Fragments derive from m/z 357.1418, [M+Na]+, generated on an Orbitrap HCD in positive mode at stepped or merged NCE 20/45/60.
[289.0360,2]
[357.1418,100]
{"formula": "C17H22N2O5", "rdbe": "8", "groups": "ester, amide, carbamate, benzene ring", "smiles": "CCOC(=O)CCC(=O)NCC1CN(c2ccc(C)cc2)C(=O)O1"}
